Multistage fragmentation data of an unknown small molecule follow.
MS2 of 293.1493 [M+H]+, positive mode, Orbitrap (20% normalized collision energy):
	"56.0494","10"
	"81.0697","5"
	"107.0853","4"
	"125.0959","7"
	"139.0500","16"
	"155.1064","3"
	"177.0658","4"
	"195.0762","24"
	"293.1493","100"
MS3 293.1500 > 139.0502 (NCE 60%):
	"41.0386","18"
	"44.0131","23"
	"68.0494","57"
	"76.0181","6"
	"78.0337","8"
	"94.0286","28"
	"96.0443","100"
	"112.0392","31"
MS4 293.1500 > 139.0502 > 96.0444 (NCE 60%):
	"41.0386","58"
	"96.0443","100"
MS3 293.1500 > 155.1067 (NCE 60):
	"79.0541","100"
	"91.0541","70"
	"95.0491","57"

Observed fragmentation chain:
C15H21N2O4+ -(C9H14O2)-> C6H7N2O2+ -(CHNO)-> C5H6NO+
C15H21N2O4+ -(C6H6N2O2)-> C9H15O2+
Question: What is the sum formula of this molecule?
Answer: C15H20N2O4
Question: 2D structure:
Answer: c1ncc(C(=O)NC2CCOC3(CCOCC3)C2)cc1O
